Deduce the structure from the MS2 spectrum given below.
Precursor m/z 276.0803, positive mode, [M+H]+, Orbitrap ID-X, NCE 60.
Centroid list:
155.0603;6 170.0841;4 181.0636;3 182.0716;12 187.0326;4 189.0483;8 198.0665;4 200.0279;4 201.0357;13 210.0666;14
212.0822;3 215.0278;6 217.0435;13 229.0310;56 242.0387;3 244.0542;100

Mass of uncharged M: 275.0728. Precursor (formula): C13H14N3O2S+. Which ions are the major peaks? 244.0542 C12H10N3OS+, 217.0435 C11H9N2OS+, 210.0666 C12H8N3O+, 189.0483 C10H9N2S+, 182.0716 C11H8N3+. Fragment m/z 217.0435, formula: C11H9N2OS+. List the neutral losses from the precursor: CH4O (methanol) to 244.0542. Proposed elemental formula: C13H13N3O2S. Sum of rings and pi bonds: 9. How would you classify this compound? Organoheterocyclic compounds > Pyridines and derivatives > Bipyridines and oligopyridines. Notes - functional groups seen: methoxy, thioether, pyridine. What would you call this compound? Collismycin A. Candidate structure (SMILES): COc1cc(-c2ccccn2)nc(C=NO)c1SC. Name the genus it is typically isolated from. Streptomyces.
